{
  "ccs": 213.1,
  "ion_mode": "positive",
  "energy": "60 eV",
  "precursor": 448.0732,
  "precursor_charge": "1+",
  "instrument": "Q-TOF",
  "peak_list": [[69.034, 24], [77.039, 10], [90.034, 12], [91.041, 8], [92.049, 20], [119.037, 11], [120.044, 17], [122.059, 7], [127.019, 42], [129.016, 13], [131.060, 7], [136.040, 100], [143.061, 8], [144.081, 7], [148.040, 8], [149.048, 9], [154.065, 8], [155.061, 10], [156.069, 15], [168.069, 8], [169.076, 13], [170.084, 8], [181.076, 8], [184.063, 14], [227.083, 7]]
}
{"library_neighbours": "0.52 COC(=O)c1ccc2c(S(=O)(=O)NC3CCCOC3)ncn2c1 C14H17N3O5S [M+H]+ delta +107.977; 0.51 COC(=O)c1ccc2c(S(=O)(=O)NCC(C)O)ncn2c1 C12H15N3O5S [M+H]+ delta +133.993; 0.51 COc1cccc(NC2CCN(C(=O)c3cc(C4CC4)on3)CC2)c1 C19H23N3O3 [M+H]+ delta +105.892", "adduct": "[M+H]+", "neutral_mass": "447.0656", "candidate_formulas": "C20H18ClN3O5S (+0.8 ppm), C16H24Cl2FNO6S (-5.9 ppm), C23H20Cl2FNOS (+7.3 ppm), C15H24Cl2NO8P (+9.5 ppm), C18H9F4N7O3 (-9.8 ppm); 334 CHNOPSFCl formulas within 10 ppm", "formula": "C20H18ClN3O5S", "fragments": "181.076 C12H9N2+, 148.040 C8H6NO2+, 136.040 C7H6NO2+, 120.044 C7H6NO+, 92.049 C6H6N+, 91.041 C6H5N+, 90.034 C6H4N+, 77.039 C6H5+", "smiles": "COc1ccc(NC(=O)c2cc(C3CC3)on2)cc1S(=O)(=O)Nc1ccccc1Cl", "name": "N-{3-[(2-chlorophenyl)sulfamoyl]-4-methoxyphenyl}-5-cyclopropyl-1,2-oxazole-3-carboxamide"}
